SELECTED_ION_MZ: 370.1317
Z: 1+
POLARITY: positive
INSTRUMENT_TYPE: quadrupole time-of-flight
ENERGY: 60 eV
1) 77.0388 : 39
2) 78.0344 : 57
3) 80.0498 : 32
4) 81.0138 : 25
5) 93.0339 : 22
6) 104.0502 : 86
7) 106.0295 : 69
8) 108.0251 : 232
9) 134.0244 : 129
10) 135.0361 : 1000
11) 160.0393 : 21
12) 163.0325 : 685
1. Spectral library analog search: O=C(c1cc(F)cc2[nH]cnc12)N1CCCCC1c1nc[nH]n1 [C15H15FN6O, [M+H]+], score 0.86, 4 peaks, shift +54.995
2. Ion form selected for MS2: [M+H]+
3. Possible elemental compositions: C17H24Cl2F3N (+1.7 ppm), C18H16FN5O3 (+1.9 ppm), C15H21Cl2N7 (+2.4 ppm), C10H20F5N5O2S (-3.7 ppm), C10H23F3N3O6P (-8.8 ppm); 93 CHNOPSFCl formulas within 10 ppm
4. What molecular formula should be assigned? C18H16FN5O3
5. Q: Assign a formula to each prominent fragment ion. 135.0361 C7H4FN2+, 78.0344 C5H4N+, 77.0388 C6H5+
6. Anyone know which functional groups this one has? amide, benzene ring, pyrrolidine, imidazole, aryl fluoride
7. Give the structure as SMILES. CNC(=O)c1ncoc1C1C2CC1N(C(=O)c1cc(F)cc3[nH]cnc13)C2
